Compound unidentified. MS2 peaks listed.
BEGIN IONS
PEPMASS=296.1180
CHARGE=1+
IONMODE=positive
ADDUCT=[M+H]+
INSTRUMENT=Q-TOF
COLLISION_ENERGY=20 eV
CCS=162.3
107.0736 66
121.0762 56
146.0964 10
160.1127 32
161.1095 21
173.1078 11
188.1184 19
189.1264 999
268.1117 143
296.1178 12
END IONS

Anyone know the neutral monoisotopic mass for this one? 295.1103
Proposed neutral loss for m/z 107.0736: C5H9N4O2S
Empirical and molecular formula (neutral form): C12H17N5O2S
Predicted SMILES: Cc1cccnc1Cn1nnc(C(C)(C)S(C)(=O)=O)n1
Common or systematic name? 2-{[5-(2-methanesulfonylpropan-2-yl)-2H-1,2,3,4-tetrazol-2-yl]methyl}-3-methylpyridine
